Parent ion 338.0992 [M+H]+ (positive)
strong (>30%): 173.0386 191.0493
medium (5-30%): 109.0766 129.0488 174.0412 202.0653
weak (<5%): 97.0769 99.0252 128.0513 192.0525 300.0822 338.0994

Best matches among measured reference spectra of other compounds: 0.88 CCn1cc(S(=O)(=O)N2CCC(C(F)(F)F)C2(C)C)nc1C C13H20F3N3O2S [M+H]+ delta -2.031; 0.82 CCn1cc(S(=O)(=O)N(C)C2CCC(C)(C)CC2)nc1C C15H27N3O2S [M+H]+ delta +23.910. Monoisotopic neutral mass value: 337.0908. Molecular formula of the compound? C12H17F2N3O4S. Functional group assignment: carboxylic acid; sulfonamide; piperidine; imidazole. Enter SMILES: CCn1cc(S(=O)(=O)N2CCC(F)(F)C(C(=O)O)C2)nc1C. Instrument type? Bruker timsTOF Pro 2. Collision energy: 40 eV. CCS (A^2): 168.6.
